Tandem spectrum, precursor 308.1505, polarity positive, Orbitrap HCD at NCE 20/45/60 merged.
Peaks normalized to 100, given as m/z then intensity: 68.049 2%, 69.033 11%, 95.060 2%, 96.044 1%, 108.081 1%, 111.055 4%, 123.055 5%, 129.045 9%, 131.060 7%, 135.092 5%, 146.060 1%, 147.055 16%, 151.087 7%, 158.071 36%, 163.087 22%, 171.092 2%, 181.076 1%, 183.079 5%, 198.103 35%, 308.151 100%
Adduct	[M+H]+
Formula	C17H17N5O
Smiles	N1(c2cnc3ccccc3n2)CC(Cn2nc(C)ccc2=O)C1
